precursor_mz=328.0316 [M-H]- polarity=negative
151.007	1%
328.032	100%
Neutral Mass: 329.0390
Candidate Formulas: C16H12ClN3OS (-0.3 ppm), C8H15F4NO4S2 (+3.1 ppm), C13H13ClFN3O2S (-3.7 ppm); 41 CHNOPSFCl formulas within 5 ppm
Formula: C16H12ClN3OS
Groups: ketone; aniline nitrogen; benzene ring; pyridine; thiazole; aryl chloride
Name: [2-(4-chloroanilino)-4-methyl-1,3-thiazol-5-yl](4-pyridinyl)methanone
Smiles: Cc1nc(Nc2ccc(Cl)cc2)sc1C(=O)c1ccncc1
Instrument: Orbitrap ID-X
Collision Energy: 20% (normalized)
